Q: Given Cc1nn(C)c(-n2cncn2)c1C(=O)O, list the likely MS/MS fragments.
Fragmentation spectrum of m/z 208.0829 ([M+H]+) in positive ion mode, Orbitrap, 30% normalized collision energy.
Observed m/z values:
163.062 100%; 190.073 24% "C8H8N5O+"; 164.046 22%; 208.083 10% "C8H10N5O2+"; 138.066 7%;
136.051 2%
